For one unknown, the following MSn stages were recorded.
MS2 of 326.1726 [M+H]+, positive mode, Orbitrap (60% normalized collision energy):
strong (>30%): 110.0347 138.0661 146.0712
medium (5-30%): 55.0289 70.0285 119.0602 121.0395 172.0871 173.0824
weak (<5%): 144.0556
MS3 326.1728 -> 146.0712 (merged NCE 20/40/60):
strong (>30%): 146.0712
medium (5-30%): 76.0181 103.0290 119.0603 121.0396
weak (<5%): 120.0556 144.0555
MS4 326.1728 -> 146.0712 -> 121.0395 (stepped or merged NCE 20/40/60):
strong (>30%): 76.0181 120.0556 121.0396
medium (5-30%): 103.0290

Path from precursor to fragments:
C16H20N7O+ -(C8H12N4O)-> C8H8N3+
Question: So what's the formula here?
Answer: C16H19N7O
Question: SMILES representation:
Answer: c1cc(C#N)cnc1N1CCN(C(=O)Nc2cnn(CC)c2)CC1
